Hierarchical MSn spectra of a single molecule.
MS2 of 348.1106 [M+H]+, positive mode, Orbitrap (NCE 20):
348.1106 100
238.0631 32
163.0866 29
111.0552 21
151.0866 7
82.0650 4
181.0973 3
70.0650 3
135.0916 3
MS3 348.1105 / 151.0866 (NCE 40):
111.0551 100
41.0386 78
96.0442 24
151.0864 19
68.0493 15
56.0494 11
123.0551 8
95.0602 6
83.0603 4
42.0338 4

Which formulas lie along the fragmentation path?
C17H19ClN3O3+, minus C9H8ClNO2 gives C8H11N2O+
Neutral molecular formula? C17H18ClN3O3. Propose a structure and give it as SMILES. Cc1ccc(=O)n(CC2CN(C(=O)COc3cccc(Cl)c3)C2)n1.
